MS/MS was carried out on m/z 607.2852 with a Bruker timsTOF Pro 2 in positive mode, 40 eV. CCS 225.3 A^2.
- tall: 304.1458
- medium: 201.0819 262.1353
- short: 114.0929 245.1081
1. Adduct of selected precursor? [2M+H]+
2. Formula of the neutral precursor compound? C16H18FN3O2
3. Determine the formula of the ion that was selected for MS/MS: C32H37F2N6O4+
4. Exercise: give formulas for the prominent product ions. 304.1458 C16H19FN3O2+, 262.1353 C14H17FN3O+, 201.0819 C12H10FN2+
5. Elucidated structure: CC(=O)N1CCOC2CCN(c3ccc(F)cc3C#N)CC21
